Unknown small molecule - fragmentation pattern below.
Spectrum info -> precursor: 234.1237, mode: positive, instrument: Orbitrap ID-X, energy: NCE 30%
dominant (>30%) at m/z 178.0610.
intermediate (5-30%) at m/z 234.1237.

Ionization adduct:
[M+H]+
Composition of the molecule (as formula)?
C12H15N3O2
Output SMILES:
CCC(C)n1ncc2c(C(=O)O)cc(C)nc21
